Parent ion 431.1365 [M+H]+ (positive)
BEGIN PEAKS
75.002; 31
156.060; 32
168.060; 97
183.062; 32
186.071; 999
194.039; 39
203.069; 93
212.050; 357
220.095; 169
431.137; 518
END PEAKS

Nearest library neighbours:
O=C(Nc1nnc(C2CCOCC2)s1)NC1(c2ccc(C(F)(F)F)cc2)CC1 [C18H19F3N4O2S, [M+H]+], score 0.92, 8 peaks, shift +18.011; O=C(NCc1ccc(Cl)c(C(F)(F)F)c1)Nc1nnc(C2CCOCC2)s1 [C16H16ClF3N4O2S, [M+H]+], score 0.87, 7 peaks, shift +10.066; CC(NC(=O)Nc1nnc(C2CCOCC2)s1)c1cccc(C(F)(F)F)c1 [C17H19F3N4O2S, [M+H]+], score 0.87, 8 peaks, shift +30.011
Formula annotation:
C18H21F3N4O3S
Interpreted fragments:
220.095 C10H13F3NO+
Annotated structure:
COCC(NC(=O)Nc1nnc(C2CCOCC2)s1)c1cccc(C(F)(F)F)c1
Instrument:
Bruker timsTOF Pro 2
CE:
stepped 20/40/60 eV
Collision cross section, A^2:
203.7
